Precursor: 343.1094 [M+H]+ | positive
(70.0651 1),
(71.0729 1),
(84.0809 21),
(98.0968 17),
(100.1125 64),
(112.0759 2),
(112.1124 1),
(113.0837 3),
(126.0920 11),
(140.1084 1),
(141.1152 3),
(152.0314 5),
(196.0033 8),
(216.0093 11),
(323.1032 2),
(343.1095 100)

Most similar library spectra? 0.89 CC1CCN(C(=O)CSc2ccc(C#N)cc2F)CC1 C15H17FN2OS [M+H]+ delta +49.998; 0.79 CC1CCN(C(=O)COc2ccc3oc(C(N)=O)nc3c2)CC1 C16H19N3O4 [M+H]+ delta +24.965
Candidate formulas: C16H17F3N2OS (+2.2 ppm), C14H14N8OS (+2.9 ppm), C10H14N8O6 (-4.4 ppm), C16H12F2N6O (-5.7 ppm), C9H18F4N2O7 (-8.4 ppm); 90 CHNOPSFCl formulas within 10 ppm
Q: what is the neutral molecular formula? C16H17F3N2OS
Indicative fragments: 84.0809 = tetrahydropyridinium (piperidine type)
Identify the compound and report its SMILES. CC1CCN(C(=O)CSc2ccc(C#N)c(C(F)(F)F)c2)CC1
Instrument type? Bruker timsTOF Pro 2
CE: 20/40/60 eV combined
Collision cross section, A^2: 175.5
